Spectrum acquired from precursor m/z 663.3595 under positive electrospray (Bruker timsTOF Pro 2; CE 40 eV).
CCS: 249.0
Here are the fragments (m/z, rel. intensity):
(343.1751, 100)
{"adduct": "[2M+Na]+", "formula": "C16H24N4O3", "precursor_ion": "C32H48N8NaO6+", "rdbe": "7"}
